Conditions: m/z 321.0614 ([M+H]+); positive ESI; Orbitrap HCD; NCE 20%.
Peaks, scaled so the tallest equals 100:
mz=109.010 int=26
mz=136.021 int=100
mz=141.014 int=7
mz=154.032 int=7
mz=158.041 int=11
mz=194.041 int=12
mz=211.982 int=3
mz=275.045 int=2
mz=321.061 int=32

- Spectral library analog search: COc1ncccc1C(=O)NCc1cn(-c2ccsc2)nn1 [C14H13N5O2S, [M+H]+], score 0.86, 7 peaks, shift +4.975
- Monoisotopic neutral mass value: 320.0543
- Formulas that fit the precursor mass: C10H15F3O6S (-0.1 ppm), C8H18ClN2O7P (+0.3 ppm), C14H10F2N4OS (-0.7 ppm), C16H11ClF2N2O (+4.1 ppm), C11H16F4O2S2 (+4.2 ppm); 46 CHNOPSFCl formulas within 5 ppm
- Identify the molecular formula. C14H10F2N4OS
- Putative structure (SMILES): O=C(NCc1cn(-c2ccsc2)nn1)c1c(F)cccc1F
